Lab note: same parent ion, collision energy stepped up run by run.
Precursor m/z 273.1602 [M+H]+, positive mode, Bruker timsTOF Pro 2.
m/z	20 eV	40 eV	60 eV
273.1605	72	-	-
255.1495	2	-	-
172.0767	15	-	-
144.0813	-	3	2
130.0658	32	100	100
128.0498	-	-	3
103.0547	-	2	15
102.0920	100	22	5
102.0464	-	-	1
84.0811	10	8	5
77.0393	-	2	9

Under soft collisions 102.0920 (C5H12NO+) leads; under hard collisions 130.0658 (C9H8N+) leads.
Fragments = 172.0767 C11H10NO+; 130.0658 C9H8N+; 102.0920 C5H12NO+; 84.0811 C5H10N+
Formula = C16H20N2O2
Smiles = O=C(CCc1ccc2[nH]ccc2c1)N1CCCC1CO
